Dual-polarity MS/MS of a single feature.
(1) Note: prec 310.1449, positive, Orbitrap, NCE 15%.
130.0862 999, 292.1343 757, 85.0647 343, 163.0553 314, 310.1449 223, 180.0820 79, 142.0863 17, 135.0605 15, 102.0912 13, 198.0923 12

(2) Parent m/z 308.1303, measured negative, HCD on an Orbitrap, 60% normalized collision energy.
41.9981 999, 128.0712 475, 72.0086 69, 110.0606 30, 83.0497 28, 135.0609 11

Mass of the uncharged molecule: 309.1376 from 310.1449 as [M+H]+; 309.1376 from 308.1303 as [M-H]-.
- Composition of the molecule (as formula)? C16H20FNO4
- Can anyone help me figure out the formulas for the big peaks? from the [M-H]- precursor, 128.0712 C6H10NO2-, 72.0086 C2H2NO2-, 41.9981 CNO-
- Proposed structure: O=C(O)C(CNC(=O)C1CCCCO1)Cc1cccc(F)c1
